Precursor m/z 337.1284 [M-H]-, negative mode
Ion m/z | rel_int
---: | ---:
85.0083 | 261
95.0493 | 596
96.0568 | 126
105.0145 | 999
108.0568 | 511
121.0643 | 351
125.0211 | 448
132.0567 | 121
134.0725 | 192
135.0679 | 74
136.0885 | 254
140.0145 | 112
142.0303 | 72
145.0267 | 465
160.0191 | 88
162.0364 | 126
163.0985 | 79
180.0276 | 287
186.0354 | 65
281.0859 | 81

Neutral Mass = 338.1354
Formula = C16H17F3N4O
Precursor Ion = C16H16F3N4O-
Smiles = Cc1nc(C2CCCN(C(=O)c3ccc(F)c(C(F)F)c3)C2)n[nH]1
Instrument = Bruker timsTOF Pro 2
Collision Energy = 60 eV
Ccs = 173.0
